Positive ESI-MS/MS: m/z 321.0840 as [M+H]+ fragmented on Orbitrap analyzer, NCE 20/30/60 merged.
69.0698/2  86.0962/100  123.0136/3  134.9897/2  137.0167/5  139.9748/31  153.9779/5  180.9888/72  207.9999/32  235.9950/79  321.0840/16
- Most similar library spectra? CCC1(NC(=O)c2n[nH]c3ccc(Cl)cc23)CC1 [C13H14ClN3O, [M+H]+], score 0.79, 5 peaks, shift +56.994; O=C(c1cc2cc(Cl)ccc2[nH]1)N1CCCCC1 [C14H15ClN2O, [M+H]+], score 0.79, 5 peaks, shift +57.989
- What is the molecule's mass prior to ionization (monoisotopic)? 320.0766
- Possible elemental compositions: C14H16N4OS2 (+0.5 ppm), C13H18ClFN2O2S (+1.8 ppm), C11H14F6N2S (-4.6 ppm); 42 CHNOPSFCl formulas within 5 ppm
- What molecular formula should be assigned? C14H16N4OS2
- Composition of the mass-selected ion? C14H17N4OS2+
- Exercise: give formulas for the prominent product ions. 235.9950 C9H6N3OS2+, 207.9999 C8H6N3S2+, 86.0962 C5H12N+
- In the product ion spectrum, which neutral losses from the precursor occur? C5H11N (piperidine) to 235.9950
- What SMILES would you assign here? c1(O)c(C(c2ccsc2)N2CCCCC2)sc2ncnn12
